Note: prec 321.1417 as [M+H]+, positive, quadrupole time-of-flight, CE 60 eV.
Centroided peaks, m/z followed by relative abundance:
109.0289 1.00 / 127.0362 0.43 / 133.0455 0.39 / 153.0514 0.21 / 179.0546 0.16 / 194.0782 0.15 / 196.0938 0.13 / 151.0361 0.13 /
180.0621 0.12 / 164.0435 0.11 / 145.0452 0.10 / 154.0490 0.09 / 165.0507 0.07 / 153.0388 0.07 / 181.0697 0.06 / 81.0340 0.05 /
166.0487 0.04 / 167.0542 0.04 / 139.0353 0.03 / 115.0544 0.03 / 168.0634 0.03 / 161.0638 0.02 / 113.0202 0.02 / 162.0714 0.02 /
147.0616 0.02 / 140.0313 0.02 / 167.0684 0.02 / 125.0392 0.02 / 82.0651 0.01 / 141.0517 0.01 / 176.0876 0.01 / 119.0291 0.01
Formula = C17H18F2N2O2
Groups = amide; tertiary amine; benzene ring; pyrrolidine; furan; aryl fluoride
Smiles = Cc1ccoc1C(=O)NC1CCN(C)C1c1ccc(F)c(F)c1
